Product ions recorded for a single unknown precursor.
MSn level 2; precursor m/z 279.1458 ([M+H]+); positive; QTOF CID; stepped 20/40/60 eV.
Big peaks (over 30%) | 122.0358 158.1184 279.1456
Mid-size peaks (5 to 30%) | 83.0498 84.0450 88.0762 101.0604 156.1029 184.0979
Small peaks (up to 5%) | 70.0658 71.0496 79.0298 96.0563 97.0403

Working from [M+H]+: M = 279.1458 - 1.0073 = 278.1385 Da.
Entry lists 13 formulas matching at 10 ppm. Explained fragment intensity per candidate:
C10H19FN4O4 -1.8 ppm, 100%
C13H18N4O3 +2.3 ppm, 100%
C11H23N2O4P -3.7 ppm, 99%
C12H23ClN2O3 -4.3 ppm, 94%
Fragment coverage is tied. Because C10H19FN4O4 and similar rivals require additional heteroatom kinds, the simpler C13H18N4O3 is chosen (+2.3 ppm; RDBE 7).
The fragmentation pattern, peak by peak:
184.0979 C9H14NO3+, loss of C4H5N3
158.1184 C8H16NO2+, loss of C5H3N3O
122.0358 C5H4N3O+, loss of C8H15NO2
101.0604 C5H9O2+, loss of C8H10N4O
88.0762 C4H10NO+, loss of C9H9N3O2
Portions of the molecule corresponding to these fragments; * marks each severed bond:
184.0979 *C(=O)N1CC(C)OC2(CCOC2)C1
158.1184 *N1CC(C)OC2(CCOC2)C1
122.0358 *C(=O)Nc1cccnn1
101.0604 *CC1(O*)CCOC1
The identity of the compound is c1cnnc(NC(=O)N2CC(C)OC3(CCOC3)C2)c1, formula C13H18N4O3.
